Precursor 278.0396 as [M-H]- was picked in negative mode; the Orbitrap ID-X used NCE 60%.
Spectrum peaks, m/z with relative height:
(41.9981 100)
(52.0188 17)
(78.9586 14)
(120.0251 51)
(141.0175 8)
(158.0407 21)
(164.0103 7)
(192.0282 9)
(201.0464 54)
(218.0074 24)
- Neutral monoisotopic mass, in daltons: 279.0478
- Identify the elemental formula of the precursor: C12H9FN3O2S-
- What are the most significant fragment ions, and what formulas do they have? 218.0074 C11H5FNOS-; 192.0282 C10H7FNS-; 41.9981 CNO-
- What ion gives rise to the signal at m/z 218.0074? C11H5FNOS-
- Which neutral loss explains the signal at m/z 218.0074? CH4N2O
- List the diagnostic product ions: 41.9981 = cyanate
- What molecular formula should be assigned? C12H10FN3O2S
- how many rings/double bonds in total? 9
- Which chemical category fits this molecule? Thiophene carboxylic acids and derivatives
- What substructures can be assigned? amide, urea, benzene ring, thiophene, aryl fluoride
- Molecule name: TPCA-1
- Deduced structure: c1(F)ccc(-c2cc(C(N)=O)c(NC(N)=O)s2)cc1
